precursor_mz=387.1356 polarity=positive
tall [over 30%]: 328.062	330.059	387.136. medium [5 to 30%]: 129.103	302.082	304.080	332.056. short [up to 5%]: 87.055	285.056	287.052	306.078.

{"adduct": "[M+H]+", "formula": "C17H24Cl2N4O2", "fragments": "328.062 C14H16Cl2N3O2+; 302.082 C13H18Cl2N3O+; 129.103 C6H13N2O+", "name": "3,5-dichloro-N-[1-(2-{[(propan-2-yl)carbamoyl]amino}ethyl)pyrrolidin-3-yl]benzamide", "smiles": "CC(C)NC(=O)NCCN1CCC(NC(=O)c2cc(Cl)cc(Cl)c2)C1", "instrument": "Bruker timsTOF Pro 2", "collision_energy": "20 eV", "ccs": "191.6"}
